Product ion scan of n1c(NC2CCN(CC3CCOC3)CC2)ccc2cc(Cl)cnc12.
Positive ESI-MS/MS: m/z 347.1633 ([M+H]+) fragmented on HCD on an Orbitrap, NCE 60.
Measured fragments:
44.049[7%] [C2H6N+];
55.054[26%] [C4H7+];
67.054[2%] [C5H7+];
69.070[2%] [C5H9+];
70.065[29%] [C4H8N+];
83.049[4%] [C5H7O+];
96.081[5%] [C6H10N+];
98.096[100%] [C6H12N+];
180.032[4%] [C8H7ClN3+];
192.032[6%] [C9H7ClN3+];
218.048[8%] [C11H9ClN3+];
246.079[4%] [C13H13ClN3+]
